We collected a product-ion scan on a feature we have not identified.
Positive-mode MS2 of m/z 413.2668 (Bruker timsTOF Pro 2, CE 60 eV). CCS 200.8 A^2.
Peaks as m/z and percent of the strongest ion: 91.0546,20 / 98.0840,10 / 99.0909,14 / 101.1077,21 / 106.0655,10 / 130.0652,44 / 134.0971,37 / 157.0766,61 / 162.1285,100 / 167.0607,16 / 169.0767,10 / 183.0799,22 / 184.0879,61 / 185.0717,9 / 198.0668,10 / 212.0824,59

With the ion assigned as [M+H]+, the free molecule has mass 413.2668 - 1.0073 = 412.2595.
56 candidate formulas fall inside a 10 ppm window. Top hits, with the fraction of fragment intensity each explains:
C19H33FN6O3 -0.7 ppm, 52%
C22H32N6O2 +2.1 ppm, 97%
C17H33ClN10 +4.1 ppm, 64%
C17H30F2N10 -6.7 ppm, 83%
Going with C22H32N6O2 here - most fragments fit it, +2.1 ppm off, RDBE 10.
Can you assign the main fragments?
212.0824 C12H10N3O+, loss of C10H23N3O
184.0879 C11H10N3+, loss of C11H23N3O2
162.1285 C11H16N+, loss of C11H17N5O2
157.0766 C10H9N2+, loss of C12H24N4O2
134.0971 C9H12N+, loss of C13H21N5O2
130.0652 C9H8N+, loss of C13H25N5O2
101.1077 C5H13N2+, loss of C17H20N4O2
Rough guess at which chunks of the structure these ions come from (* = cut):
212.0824 *Cn1cc(NC(=O)C(*)c2ccccc2)cn1
162.1285 *C(c1ccccc1)N(CC)CC
101.1077 *N1CCN(C)CC1
The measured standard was 2-(diethylamino)-N-{1-[2-(4-methylpiperazin-1-yl)-2-oxoethyl]-1H-pyrazol-4-yl}-2-phenylacetamide (C22H32N6O2), SMILES C(C(=O)N1CCN(C)CC1)n1cc(NC(=O)C(c2ccccc2)N(CC)CC)cn1.
Note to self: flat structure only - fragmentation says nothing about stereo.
